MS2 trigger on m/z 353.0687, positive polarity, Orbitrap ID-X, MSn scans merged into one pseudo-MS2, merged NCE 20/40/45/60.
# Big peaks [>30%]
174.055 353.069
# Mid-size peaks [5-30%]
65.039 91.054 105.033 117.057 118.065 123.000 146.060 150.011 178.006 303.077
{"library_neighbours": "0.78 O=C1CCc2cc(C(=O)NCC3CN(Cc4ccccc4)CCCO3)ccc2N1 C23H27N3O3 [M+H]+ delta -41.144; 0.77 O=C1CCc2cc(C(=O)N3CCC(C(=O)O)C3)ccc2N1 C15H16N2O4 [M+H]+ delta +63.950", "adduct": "[M+H]+", "neutral_mass": "352.0615", "candidate_formulas": "C19H13ClN2O3 (-0.1 ppm), C14H16ClF3N2OS (-2.8 ppm), C9H13F5N4O3S (-4.1 ppm), C17H12N4O3S (-4.5 ppm); 66 CHNOPSFCl formulas within 5 ppm", "formula": "C19H13ClN2O3", "precursor_ion": "C19H14ClN2O3+", "fragments": "178.006 C9H5ClNO+; 174.055 C10H8NO2+; 150.011 C8H5ClN+; 146.060 C9H8NO+; 118.065 C8H8N+", "smiles": "Cn1c2c(c3cc(O)ccc31)C(=O)C(Nc1ccc(Cl)cc1)=CC2=O", "name": "Antifungal agent 1"}
